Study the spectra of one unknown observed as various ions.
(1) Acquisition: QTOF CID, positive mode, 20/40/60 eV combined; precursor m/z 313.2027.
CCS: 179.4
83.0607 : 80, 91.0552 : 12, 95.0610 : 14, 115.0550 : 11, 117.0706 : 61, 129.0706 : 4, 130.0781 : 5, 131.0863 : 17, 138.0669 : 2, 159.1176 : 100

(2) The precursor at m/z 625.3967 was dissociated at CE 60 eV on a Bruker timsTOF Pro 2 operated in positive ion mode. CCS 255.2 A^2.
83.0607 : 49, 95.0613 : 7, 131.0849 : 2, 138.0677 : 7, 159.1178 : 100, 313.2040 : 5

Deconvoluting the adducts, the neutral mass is 312.1954 from 313.2027 as [M+H]+, 312.1947 from 625.3967 as [2M+H]+.
FORMULA: C18H24N4O
FRAGMENTS: from the [2M+H]+ precursor, 313.2040 C18H25N4O+; 159.1178 C12H15+; 138.0677 C6H8N3O+; 95.0613 C5H7N2+; 83.0607 C4H7N2+
SMILES: c1(CNC(=O)NC(C)c2ccc3c(c2)CCCC3)cnn(C)c1
